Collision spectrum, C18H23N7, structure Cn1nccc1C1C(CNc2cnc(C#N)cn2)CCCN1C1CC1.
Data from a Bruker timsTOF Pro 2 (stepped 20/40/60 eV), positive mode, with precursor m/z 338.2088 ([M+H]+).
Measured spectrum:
tall (over 30%): 149.1085 / 206.1662 / 281.1518
medium (5 to 30%): 95.0616 / 161.1085 / 218.1660 / 338.2098
Ion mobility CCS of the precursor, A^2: 185.7
